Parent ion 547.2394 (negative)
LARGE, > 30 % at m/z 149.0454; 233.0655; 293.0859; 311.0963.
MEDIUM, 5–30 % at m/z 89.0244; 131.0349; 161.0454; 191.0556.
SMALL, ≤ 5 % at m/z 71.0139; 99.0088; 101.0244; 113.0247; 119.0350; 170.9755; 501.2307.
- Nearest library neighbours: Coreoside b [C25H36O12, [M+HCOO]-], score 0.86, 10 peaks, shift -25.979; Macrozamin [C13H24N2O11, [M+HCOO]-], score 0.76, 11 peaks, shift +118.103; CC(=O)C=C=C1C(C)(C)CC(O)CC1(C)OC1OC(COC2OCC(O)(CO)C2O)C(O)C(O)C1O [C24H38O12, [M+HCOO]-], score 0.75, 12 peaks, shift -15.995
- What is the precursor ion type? [M+HCOO]-
- Which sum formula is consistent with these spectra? C24H38O11
- Parent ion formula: C25H39O13-
- Diagnostic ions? 113.0247 = hexuronic-acid or hexose ring fragment
- What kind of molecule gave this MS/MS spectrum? Lipids and lipid-like molecules > Fatty Acyls > Fatty acyl glycosides
- Which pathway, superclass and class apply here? Terpenoids > Apocarotenoids > Megastigmanes
- Groups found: ketone; alcohol; glycoside
- Structure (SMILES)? C1C(=O)C=C(C)C(C=CC(C)OC2OC(CO)C(O)C(O)C2OC2OCC(O)(CO)C2O)C1(C)C
- Compound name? Salvionoside B
- Genus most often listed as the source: Trifolium
- MS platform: Orbitrap ID-X
- CE: 15% (normalized)
